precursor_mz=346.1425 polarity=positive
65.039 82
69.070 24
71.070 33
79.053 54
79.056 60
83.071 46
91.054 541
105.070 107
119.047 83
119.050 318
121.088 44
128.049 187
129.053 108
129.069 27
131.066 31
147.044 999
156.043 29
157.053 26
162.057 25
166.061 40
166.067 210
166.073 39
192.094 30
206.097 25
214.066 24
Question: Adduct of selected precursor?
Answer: [M+Na]+
Question: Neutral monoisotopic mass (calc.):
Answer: 323.1521
Question: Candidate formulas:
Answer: C20H21NO3 (+3.5 ppm), C12H25N3O5S (+5.5 ppm), C7H21ClF3N9 (-8.6 ppm); 31 CHNOPSFCl formulas within 10 ppm
Question: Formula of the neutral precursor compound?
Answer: C20H21NO3
Question: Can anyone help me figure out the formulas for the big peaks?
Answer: 147.044 C9H7O2+, 128.049 C9H6N+, 119.050 C8H7O+, 105.070 C8H9+, 91.054 C7H7+
Question: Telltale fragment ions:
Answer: 91.054 = benzyl/tropylium
Question: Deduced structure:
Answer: c1(N(CC)C(=O)C2Cc3ccccc3C(=O)O2)cc(C)ccc1C
Question: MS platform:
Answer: Bruker timsTOF Pro 2
Question: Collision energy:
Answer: 60 eV
Question: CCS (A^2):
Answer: 183.7
